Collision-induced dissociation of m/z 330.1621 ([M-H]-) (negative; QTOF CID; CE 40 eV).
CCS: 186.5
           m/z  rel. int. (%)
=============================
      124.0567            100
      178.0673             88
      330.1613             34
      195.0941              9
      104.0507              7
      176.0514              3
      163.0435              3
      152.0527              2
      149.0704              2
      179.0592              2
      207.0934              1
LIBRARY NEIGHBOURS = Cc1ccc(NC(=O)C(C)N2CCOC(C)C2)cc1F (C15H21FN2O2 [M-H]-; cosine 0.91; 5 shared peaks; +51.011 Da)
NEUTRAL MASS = 331.1696
FORMULA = C18H22FN3O2
FRAGMENTS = 195.0941 C10H12FN2O-, 178.0673 C10H9FNO-, 124.0567 C7H7FN-
RDBE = 9
SMILES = Fc1cc(NC(=O)C(C)N2CCC(c3ncco3)CC2)ccc1C
